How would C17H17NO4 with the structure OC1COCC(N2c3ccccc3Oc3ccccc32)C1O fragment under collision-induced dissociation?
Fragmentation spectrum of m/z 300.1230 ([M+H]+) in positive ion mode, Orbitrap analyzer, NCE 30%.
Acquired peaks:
183.0674 <100> 184.0751 <18> 99.0437 <14> 222.0913 <11> 69.0331 <7> 182.0599 <7> 300.1204 <5> 57.0332 <5>
